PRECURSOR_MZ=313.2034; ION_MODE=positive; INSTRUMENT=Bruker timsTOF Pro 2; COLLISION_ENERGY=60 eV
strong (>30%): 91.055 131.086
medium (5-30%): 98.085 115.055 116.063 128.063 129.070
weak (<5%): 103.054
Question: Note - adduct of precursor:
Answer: [M+H]+
Question: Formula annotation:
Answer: C18H24N4O
Question: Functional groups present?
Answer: tertiary amine, benzene ring, piperazine
Question: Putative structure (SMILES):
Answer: Cc1noc(C2CN(CC3CCc4ccccc43)CCN2C)n1
